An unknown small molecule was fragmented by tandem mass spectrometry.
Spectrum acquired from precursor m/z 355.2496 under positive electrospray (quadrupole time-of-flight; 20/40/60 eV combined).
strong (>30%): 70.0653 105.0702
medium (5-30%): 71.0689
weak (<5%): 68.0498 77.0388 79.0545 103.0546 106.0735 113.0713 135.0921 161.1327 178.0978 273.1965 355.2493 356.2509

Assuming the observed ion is [M+H]+, M is 355.2496 - 1.0073 = 354.2423 Da.
Got 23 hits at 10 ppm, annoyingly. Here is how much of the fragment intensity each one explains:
C21H30N4O +1.0 ppm, 94%
C18H31FN4O2 -2.2 ppm, 93%
C19H35N2O2P -3.6 ppm, 92%
C18H34N4OS -8.5 ppm, 93%
The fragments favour C21H30N4O (+1.0 ppm; RDBE 9).
Subformula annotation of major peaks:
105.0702 C8H9+, loss of C13H22N4O
79.0545 C6H7+, loss of C15H24N4O
77.0388 C6H5+, loss of C15H26N4O; phenyl
70.0653 C4H8N+, loss of C17H23N3O; pyrrolinium (proline/pyrrolidine immonium)
Possible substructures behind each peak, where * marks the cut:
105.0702 *C(*)c1ccccc1C
79.0545 *c1ccccc1*
77.0388 *c1ccccc1*
70.0653 *C1CCCN1*
On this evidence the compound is N-[3-methyl-1-(2-methylphenyl)butyl]-2-(1-methyl-1H-pyrazol-4-yl)pyrrolidine-1-carboxamide (C21H30N4O), SMILES Cc1ccccc1C(CC(C)C)NC(=O)N1CCCC1c1cnn(C)c1.
Spatial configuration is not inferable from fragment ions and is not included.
